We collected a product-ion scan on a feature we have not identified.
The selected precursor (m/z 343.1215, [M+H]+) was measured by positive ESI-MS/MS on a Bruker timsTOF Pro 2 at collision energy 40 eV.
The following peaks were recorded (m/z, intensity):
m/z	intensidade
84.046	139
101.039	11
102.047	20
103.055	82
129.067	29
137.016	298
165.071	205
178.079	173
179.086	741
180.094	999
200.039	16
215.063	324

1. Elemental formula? C19H19ClN2O2
2. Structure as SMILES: O=C1CCC(C(=O)NC(Cc2ccccc2Cl)c2ccccc2)N1
3. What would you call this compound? (2R)-N-[2-(2-chlorophenyl)-1-phenylethyl]-5-oxopyrrolidine-2-carboxamide
